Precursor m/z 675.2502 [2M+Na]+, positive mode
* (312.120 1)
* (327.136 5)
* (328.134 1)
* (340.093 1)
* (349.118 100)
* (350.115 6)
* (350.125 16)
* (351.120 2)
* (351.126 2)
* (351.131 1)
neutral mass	326.1300
formula	C15H22N2O4S
instrument	Bruker timsTOF Pro 2
collision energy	40 eV
ccs	267.3
